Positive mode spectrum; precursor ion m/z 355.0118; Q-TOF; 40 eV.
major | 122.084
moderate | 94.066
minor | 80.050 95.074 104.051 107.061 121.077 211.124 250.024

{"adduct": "[M+H]+", "neutral_mass": "354.0038", "formula": "C14H15BrN2O2S", "smiles": "Cc1ccc(S(=O)(=O)Nc2c(C)ccnc2C)c(Br)c1"}
